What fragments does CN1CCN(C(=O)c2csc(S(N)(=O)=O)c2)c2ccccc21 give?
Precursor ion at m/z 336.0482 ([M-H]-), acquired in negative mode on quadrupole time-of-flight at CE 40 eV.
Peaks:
strong (>30%): 77.966
medium (5-30%): 79.981 82.996 336.049
weak (<5%): 160.961 241.043 255.060 257.076
